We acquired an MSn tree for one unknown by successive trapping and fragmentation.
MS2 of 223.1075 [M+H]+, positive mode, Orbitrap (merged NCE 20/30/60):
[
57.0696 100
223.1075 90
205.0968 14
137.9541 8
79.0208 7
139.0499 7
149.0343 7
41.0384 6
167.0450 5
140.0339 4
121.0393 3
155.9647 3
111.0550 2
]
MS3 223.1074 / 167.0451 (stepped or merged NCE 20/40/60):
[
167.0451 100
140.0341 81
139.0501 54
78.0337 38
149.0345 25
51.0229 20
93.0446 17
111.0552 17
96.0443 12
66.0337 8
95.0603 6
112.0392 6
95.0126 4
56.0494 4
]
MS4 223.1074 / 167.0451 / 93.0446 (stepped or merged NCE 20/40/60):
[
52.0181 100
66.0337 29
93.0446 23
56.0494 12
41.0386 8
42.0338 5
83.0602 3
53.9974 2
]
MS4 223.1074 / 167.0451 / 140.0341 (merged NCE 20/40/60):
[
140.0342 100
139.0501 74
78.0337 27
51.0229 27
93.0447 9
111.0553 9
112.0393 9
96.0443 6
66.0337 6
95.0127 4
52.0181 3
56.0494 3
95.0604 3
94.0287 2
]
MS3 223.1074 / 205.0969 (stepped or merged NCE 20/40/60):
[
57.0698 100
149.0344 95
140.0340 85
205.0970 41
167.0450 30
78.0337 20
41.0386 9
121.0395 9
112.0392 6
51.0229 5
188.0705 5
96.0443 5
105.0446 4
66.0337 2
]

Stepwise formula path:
C11H15N2O3+, minus C4H8 gives C7H7N2O3+, minus C2H2O3 gives C5H5N2+
C11H15N2O3+, minus C4H8 gives C7H7N2O3+, minus CHN gives C6H6NO3+
C11H15N2O3+, minus H2O gives C11H13N2O2+
Best-fit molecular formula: C11H14N2O3. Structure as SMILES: n1cc(C(=O)O)ccc1NC(=O)C(C)(C)C. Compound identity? 6-(2,2-Dimethyl-propionylamino)-nicotinic acid.
